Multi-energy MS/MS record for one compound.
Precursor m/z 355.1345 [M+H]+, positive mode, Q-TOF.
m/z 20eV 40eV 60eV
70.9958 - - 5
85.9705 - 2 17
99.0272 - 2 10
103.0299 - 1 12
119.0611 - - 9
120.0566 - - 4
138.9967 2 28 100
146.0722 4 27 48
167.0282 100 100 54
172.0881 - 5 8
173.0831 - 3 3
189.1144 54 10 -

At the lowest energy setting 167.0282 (C7H7N2OS+) is the base peak; at the highest, 138.9967 (C5H3N2OS+) is.
fragments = 189.1144 C10H13N4+; 167.0282 C7H7N2OS+; 146.0722 C8H8N3+; 138.9967 C5H3N2OS+; 103.0299 C6H3N2+
formula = C17H18N6OS
smiles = N#Cc1ccc(N2CCN(C(=O)Nc3nc(C4CC4)cs3)CC2)nc1
name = 4-(5-cyanopyridin-2-yl)-N-(4-cyclopropyl-1,3-thiazol-2-yl)piperazine-1-carboxamide
